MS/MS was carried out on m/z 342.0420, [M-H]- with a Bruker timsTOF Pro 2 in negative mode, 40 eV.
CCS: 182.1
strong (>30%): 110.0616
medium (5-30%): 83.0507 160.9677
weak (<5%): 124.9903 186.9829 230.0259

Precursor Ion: C14H14Cl2N3O3-
Formula: C14H15Cl2N3O3
Groups: carboxylic acid, amide, pyridine, piperazine, aryl chloride
Smiles: O=C(O)C1(C(=O)N2CCN(c3ncc(Cl)cc3Cl)CC2)CC1
Name: 1-[4-(3,5-dichloropyridin-2-yl)piperazine-1-carbonyl]cyclopropane-1-carboxylic acid
